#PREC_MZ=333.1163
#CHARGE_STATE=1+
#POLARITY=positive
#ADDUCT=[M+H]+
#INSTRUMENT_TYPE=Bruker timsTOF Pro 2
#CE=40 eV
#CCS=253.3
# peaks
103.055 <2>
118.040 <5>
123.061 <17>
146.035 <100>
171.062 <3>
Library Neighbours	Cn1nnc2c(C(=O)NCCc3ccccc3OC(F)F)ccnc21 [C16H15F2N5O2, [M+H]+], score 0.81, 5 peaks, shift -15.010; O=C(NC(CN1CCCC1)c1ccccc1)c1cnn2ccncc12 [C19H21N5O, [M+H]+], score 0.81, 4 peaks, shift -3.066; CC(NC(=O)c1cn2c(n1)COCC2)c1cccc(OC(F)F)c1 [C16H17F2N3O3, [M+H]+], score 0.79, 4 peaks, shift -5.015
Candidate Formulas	C16H14F2N4O2 (+1.6 ppm), C13H21ClN4O2S (+5.0 ppm), C8H19ClF2N8S (-5.9 ppm); 75 CHNOPSFCl formulas within 10 ppm
Formula	C16H14F2N4O2
Rdbe	11
Groups	amide, benzene ring, pyrazole, pyrimidine
Smiles	O=C(NCc1cc(C)ccc1OC(F)F)c1cnn2cccnc12
